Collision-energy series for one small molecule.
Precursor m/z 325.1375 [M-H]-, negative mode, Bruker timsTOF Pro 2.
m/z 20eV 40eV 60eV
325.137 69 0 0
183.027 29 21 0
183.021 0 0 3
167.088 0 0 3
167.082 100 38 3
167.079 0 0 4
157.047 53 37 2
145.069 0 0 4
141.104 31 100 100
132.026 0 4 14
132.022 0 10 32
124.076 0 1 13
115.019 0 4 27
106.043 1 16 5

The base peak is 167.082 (C8H11N2O2-) when the collision energy is low and 141.104 (C7H13N2O-) when it is high.
{"formula": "C16H20F2N2O3", "smiles": "C1CCCCC1(NC(=O)Cc1ccc(OC(F)F)cc1)C(N)=O", "name": "1-{2-[4-(difluoromethoxy)phenyl]acetamido}cyclohexane-1-carboxamide"}
